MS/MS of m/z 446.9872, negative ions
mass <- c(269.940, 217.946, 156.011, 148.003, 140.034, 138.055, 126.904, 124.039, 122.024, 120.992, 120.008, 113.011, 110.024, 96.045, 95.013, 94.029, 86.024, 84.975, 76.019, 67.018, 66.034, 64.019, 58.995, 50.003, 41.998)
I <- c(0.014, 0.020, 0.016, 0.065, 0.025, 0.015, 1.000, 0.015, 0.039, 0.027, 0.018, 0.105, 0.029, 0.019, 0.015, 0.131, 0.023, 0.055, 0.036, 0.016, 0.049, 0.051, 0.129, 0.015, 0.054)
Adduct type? [M-H]-. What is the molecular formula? C15H17IN2O4S. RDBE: 8. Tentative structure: CCOC(=O)C(N)CSC1CC(=O)N(c2ccc(I)cc2)C1=O. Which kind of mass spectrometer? Orbitrap ID-X. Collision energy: NCE 60%.
